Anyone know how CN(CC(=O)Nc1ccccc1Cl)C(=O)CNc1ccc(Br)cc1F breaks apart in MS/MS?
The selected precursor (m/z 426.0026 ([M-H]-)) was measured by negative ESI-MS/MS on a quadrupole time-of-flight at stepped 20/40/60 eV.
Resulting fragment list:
126.0118	100.0 "C6H5ClN-"
197.0488	91.2 "C9H10ClN2O-"
278.9784	71.6
298.9846	50.5
78.9189	30.3 "Br-"
221.9568	20.1
